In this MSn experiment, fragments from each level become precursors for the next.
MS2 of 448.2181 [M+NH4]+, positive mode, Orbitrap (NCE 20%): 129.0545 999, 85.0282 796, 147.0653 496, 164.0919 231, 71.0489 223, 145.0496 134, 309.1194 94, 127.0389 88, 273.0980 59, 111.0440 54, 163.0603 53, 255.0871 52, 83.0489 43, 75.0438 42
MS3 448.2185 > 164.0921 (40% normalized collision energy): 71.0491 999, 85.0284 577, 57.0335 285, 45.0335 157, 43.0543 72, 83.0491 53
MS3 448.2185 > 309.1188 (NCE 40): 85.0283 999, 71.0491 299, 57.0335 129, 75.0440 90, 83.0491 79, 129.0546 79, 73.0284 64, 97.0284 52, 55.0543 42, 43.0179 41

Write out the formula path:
C20H34NO10+ -(C8H13NO)-> C12H21O9+
- Molecular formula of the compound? C20H30O10
- Natural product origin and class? Shikimates and Phenylpropanoids > Phenylethanoids (C6-C2)
- Any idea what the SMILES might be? CC1OC(OCC2OC(OCCc3ccccc3)C(O)C(O)C2O)C(O)C(O)C1O
- Which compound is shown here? 2-Phenylethyl D-rutinoside
